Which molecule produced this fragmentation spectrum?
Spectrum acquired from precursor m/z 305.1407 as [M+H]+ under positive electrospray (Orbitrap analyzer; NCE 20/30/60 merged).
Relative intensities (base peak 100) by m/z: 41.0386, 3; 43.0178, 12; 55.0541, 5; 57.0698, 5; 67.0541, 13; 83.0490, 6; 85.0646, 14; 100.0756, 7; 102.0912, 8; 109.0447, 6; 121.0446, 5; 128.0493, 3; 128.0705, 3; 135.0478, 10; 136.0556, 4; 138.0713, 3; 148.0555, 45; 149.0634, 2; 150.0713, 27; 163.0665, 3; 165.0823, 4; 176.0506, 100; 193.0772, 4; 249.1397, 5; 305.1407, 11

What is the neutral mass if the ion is [M+H]+? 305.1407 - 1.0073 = 304.1334 Da.
Mass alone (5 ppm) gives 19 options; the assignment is C15H17FN4O2, error -0.4 ppm, RDBE 9.
Interpretation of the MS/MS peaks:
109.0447 C7H6F+, loss of C8H12N4O2; fluorobenzyl
102.0912 C5H12NO+, loss of C10H6FN3O
100.0756 C5H10NO+, loss of C10H8FN3O
85.0646 C5H9O+, loss of C10H9FN4O
83.0490 C5H7O+, loss of C10H11FN4O
67.0541 C5H7+, loss of C10H11FN4O2
43.0178 C2H3O+, loss of C13H15FN4O
Bond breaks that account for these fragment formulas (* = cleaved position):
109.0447 *c1ccc(F)cc1C
102.0912 *NCC1CCCO1
100.0756 *NCC1CCCO1
85.0646 *CC1CCCO1
Best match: Cc1cc(F)ccc1-n1cc(C(=O)NCC2CCCO2)nn1 [C15H17FN4O2]
